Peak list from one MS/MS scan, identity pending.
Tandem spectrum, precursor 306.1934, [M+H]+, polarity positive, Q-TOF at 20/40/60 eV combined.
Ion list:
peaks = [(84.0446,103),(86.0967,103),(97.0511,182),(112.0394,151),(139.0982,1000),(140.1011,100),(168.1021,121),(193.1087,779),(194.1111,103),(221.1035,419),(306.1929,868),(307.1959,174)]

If [M+H]+ is correct, the neutral compound is 306.1934 - 1.0073 = 305.1861 Da.
Elemental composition C15H23N5O2 (+3.1 ppm, RDBE 7), picked from 11 formulas within 10 ppm.
The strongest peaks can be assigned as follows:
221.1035 C10H13N4O2+, loss of C5H11N
193.1087 C9H13N4O+, loss of C6H11NO
168.1021 C9H14NO2+, loss of C6H10N4
139.0982 C6H11N4+, loss of C9H13NO2
112.0394 C5H6NO2+, loss of C10H18N4
97.0511 C3H5N4+, loss of C12H19NO2
86.0967 C5H12N+, loss of C10H12N4O2
84.0446 C4H6NO+, loss of C11H18N4O
Everything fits 4-{6-methyl-4H,5H,6H,7H-[1,2,4]triazolo[1,5-a]pyrimidine-4-carbonyl}-1-(2-methylpropyl)pyrrolidin-2-one, C15H23N5O2, SMILES CC(C)CN1CC(C(=O)N2CC(C)Cn3ncnc32)CC1=O.
